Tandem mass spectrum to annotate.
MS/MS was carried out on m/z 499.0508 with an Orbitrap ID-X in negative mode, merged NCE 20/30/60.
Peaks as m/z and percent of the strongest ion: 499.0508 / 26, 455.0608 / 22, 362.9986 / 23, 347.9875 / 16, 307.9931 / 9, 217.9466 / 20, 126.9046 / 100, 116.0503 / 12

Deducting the [M-H]- adduct from the precursor gives 499.0508 + 1.0073 = 500.0581 Da.
The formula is C23H21IN2O3 (-3.2 ppm, RDBE 14).
Annotated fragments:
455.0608 C22H20IN2O-, loss of carbon dioxide (CO2)
362.9986 C15H12IN2O-, loss of C8H8O2
347.9875 C15H11INO-, loss of C8H9NO2
217.9466 C6H5IN-, loss of C17H15NO3
126.9046 I-, loss of C23H20N2O3; iodide
Here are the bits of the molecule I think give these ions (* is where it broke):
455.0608 *c1cc(I)ccc1NC(=O)C(Cc1ccccc1)NCc1ccccc1
347.9875 *c1cc(I)ccc1NC(=O)C(*)Cc1ccccc1
217.9466 *Nc1ccc(I)cc1*
Our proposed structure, O=C(O)c1cc(I)ccc1NC(=O)C(Cc1ccccc1)NCc1ccccc1, matches the formula C23H21IN2O3.
